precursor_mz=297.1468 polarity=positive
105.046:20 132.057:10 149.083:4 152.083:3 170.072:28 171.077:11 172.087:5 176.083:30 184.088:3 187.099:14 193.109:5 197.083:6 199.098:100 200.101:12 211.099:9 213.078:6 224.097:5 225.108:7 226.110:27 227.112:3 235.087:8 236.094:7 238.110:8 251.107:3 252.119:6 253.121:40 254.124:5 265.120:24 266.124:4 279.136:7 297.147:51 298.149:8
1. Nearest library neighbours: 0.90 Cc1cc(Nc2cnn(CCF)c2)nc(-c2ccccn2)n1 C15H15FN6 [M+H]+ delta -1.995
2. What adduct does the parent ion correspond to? [M+H]+
3. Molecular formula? C15H16N6O
4. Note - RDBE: 11
5. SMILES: Cc1cc(Nc2cnn(CCO)c2)nc(-c2ccccn2)n1
6. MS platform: Bruker timsTOF Pro 2
7. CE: 40 eV
8. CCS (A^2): 173.5
